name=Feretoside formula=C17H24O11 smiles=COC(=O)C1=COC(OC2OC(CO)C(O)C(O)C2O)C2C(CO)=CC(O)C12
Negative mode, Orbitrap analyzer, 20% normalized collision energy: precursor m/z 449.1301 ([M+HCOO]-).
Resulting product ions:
big peaks (30-100%): [241.071 [C11H13O6-]]
mid-size peaks (5-30%): [44.998 [CHO2-] 139.039 [C7H7O3-]]
small peaks (0-5%): [101.024 [C4H5O3-] 403.124 [C17H23O11-]]
